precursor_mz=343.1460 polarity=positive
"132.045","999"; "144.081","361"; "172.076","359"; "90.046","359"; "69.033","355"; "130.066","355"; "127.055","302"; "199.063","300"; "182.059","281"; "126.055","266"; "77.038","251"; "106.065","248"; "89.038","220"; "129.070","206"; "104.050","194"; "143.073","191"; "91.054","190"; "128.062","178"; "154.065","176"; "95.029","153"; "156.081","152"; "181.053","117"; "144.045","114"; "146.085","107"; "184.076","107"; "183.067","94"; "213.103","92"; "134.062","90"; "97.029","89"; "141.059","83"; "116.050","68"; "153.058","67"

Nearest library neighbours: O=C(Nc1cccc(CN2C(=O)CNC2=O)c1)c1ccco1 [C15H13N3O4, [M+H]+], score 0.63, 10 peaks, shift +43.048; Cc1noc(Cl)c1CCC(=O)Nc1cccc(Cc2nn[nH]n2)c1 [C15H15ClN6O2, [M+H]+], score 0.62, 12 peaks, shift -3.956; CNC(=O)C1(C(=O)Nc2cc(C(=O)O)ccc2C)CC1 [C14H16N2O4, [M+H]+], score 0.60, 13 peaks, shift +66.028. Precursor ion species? [M+H]+. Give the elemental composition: C19H19FN2O3. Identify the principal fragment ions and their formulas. 172.076 C11H10NO+, 144.081 C10H10N+, 132.045 C8H6NO+. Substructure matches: amide, benzene ring, aryl fluoride. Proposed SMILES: c1ccc(F)cc1OCc1cccc(NC(=O)C2(C(=O)NC)CC2)c1. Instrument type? Bruker timsTOF Pro 2. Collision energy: 60 eV. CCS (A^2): 182.4.
